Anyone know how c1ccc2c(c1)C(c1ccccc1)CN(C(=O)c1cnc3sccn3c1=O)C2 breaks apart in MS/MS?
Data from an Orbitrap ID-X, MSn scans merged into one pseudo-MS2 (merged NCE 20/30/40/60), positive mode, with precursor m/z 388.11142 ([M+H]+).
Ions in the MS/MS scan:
56.97935  30, 57.98720  2, 58.99497  8, 83.99021  6, 101.01672  6, 111.00110  36, 129.01164  72, 178.99100  100, 193.10114  3, 388.11149  6
